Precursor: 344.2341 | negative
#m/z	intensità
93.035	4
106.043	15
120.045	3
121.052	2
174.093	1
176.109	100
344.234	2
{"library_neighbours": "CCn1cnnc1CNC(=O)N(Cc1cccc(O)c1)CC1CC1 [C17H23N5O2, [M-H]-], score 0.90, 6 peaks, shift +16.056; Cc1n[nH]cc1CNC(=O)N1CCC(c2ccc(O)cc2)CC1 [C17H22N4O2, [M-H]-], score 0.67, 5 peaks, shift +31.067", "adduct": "[M-H]-", "neutral_mass": "345.2416", "formula": "C20H31N3O2", "fragments": "176.109 C11H14NO-; 93.035 C6H5O-", "smiles": "CC1CCCCN1CCNC(=O)N(Cc1cccc(O)c1)CC1CC1", "instrument": "Bruker timsTOF Pro 2", "collision_energy": "40 eV", "ccs": "186.8"}
